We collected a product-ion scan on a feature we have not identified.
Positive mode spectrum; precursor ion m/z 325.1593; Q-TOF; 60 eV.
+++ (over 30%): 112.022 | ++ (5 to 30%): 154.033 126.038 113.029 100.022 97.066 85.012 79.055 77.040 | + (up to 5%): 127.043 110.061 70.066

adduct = [M+H]+
precursor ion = C16H25N2O3S+
formula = C16H24N2O3S
rdbe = 6
groups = amide, morpholine, thiazole
smiles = C1N(C(=O)CCc2scnc2C)CC(C)OC12CCCOC2
name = 3-(4-methyl-1,3-thiazol-5-yl)-1-{2-methyl-1,8-dioxa-4-azaspiro[5.5]undecan-4-yl}propan-1-one
